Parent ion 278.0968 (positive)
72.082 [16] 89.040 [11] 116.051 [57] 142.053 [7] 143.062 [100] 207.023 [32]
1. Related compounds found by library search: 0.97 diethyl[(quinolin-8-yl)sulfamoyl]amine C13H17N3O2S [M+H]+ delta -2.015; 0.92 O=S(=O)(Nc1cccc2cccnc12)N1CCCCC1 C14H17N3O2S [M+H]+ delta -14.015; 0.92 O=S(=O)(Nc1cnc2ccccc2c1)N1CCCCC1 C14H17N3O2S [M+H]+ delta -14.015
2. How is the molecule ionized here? [M+H]+
3. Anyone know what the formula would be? C13H15N3O2S
4. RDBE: 8
5. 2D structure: O=S(=O)(Nc1cccc2cccnc12)N1CCCC1
6. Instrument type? Bruker timsTOF Pro 2
7. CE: 20/40/60 eV combined
